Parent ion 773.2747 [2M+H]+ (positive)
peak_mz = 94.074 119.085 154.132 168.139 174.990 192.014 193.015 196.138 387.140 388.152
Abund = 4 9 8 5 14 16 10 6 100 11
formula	C17H26N2O4S2
smiles	CS(=O)(=O)c1ccc(CNC(=O)NC2CCC3(CCOCC3)CC2)s1
name	3-[(5-methanesulfonylthiophen-2-yl)methyl]-1-{3-oxaspiro[5.5]undecan-9-yl}urea
instrument	Bruker timsTOF Pro 2
collision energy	60 eV
ccs	272.6
